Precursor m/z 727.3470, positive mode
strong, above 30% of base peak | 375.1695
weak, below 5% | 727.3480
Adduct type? [2M+Na]+. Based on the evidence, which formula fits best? C21H24N2O3. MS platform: Bruker timsTOF Pro 2. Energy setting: 20/40/60 eV combined. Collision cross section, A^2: 260.6.
